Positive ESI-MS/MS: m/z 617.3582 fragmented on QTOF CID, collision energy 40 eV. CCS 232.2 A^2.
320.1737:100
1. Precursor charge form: [2M+Na]+
2. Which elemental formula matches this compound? C18H23N3O
3. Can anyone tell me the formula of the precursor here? C36H46N6NaO2+
4. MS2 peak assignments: 320.1737 C18H23N3NaO+
